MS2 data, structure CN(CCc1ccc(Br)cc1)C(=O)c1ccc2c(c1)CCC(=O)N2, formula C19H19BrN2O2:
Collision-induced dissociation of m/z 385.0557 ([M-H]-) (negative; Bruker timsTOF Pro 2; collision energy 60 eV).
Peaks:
144.0457 <38> = C9H6NO-;
145.0528 <100> = C9H7NO-;
159.0691 <14> = C10H9NO-;
185.0712 <14> = C11H9N2O-;
201.0670 <14> = C11H9N2O2-;
203.0813 <22> = C11H11N2O2-;
213.0670 <14> = C12H9N2O2-;
215.0828 <72> = C12H11N2O2-
